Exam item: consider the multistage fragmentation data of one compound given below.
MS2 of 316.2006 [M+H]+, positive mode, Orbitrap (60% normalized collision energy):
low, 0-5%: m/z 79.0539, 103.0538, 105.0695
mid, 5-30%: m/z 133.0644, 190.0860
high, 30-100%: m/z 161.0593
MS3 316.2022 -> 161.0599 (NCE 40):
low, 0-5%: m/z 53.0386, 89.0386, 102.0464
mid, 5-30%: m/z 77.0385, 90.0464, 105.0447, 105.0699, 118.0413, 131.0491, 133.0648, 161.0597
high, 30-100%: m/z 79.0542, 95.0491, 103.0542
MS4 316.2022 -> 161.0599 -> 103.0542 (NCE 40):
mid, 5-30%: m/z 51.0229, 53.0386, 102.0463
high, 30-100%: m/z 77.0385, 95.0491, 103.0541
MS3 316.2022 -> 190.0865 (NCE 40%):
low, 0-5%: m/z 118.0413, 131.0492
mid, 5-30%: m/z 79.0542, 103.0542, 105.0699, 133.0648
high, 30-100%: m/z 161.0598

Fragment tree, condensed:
C18H26N3O2+ -(C8H17N3)-> C10H9O2+ -(C2H2O2)-> C8H7+
C18H26N3O2+ -(C7H14N2)-> C11H12NO2+
1. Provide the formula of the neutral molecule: C18H25N3O2
2. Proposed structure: COc1ccc(C(=O)N2CC3CCCC3(N)C2)c2c1CNCC2
